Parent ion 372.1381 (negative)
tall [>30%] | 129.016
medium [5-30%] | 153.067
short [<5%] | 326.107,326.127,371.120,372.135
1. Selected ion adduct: [M+HCOO]-
2. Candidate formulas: C15H19F2N3O3 (+1.4 ppm), C9H20F2N7O2P (+4.5 ppm), C23H18FN (-7.4 ppm), C13H19ClFN7 (+7.5 ppm), C14H21N3O6 (-9.6 ppm); 41 CHNOPSFCl formulas within 10 ppm
3. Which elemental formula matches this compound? C15H19F2N3O3
4. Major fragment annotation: 153.067 C7H9N2O2-; 129.016 C6H3F2O-
5. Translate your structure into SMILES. O=C(NCCOc1ccc(F)c(F)c1)NC1CCCCNC1=O
6. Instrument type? Bruker timsTOF Pro 2
7. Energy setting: 20 eV
8. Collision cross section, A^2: 187.6
